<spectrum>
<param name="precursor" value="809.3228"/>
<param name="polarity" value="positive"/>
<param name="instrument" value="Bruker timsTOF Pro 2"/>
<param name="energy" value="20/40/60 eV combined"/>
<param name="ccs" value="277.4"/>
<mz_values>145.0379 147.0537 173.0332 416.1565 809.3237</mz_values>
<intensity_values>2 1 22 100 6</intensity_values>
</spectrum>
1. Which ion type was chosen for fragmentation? [2M+Na]+
2. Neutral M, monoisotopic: 393.1664
3. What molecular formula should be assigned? C20H22F3N3O2
